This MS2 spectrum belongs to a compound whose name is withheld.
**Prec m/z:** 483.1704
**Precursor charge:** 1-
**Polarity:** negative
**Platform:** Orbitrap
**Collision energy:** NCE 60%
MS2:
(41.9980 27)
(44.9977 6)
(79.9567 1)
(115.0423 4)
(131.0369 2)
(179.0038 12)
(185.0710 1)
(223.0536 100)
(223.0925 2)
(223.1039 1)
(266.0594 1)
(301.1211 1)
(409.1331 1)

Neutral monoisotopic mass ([M+HCOO]-): 483.1704 - 44.9982 = 438.1722 Da
Elemental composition C23H26N4O3S (-0.8 ppm, RDBE 13), picked from 97 formulas within 5 ppm.
Going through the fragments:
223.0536 C10H11N2O2S-, loss of C14H16N2O3
115.0423 C8H5N-, loss of C16H22N3O5S
41.9980 CNO-, loss of C23H27N3O4S; cyanate
Substructure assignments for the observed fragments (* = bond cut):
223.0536 *c1cc2cc(S(=O)(=O)N(C)C)ccc2n1*
115.0423 *c1c[nH]c2ccccc12
Here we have 5-(DIMETHYLSULFAMOYL)-1-ETHYL-N-[2-(1H-INDOL-3-YL)ETHYL]-1H-INDOLE-2-CARBOXAMIDE, C23H26N4O3S, whose SMILES is CCn1c(C(=O)NCCc2c[nH]c3ccccc23)cc2cc(S(=O)(=O)N(C)C)ccc21.
